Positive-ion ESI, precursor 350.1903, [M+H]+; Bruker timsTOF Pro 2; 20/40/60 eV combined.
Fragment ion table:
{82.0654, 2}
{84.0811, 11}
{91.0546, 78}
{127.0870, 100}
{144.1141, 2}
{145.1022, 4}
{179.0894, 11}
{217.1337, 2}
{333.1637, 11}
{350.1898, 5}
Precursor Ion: C18H28N3O2S+
Fragments: 333.1637 C18H25N2O2S+, 179.0894 C11H15S+, 127.0870 C6H11N2O+, 91.0546 C7H7+, 84.0811 C5H10N+
Neutral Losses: H3N (ammonia) to 333.1637
Formula: C18H27N3O2S
Smiles: CC(C)C(SCc1ccccc1)C(=O)NC1CCN(C(N)=O)CC1
